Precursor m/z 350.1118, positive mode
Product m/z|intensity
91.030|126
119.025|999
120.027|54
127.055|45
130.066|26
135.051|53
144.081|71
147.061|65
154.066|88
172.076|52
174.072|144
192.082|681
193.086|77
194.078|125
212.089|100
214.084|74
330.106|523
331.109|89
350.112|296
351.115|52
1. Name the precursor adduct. [M+H]+
2. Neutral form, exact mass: 349.1038
3. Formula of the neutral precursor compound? C17H14F3N3O2
4. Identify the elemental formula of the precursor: C17H15F3N3O2+
5. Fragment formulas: 330.106 C17H14F2N3O2+, 214.084 C11H11F3N+, 212.089 C11H12F2NO+, 194.078 C11H10F2N+, 192.082 C11H11FNO+, 127.055 C10H7+, 119.025 C6H3N2O+
6. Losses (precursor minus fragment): FH (hydrogen fluoride) to 330.106
7. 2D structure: N#Cc1cc(C(=O)N2CC(O)CC2c2ccccc2C(F)(F)F)c[nH]1
8. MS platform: Bruker timsTOF Pro 2
9. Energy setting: 20/40/60 eV combined
10. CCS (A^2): 178.2
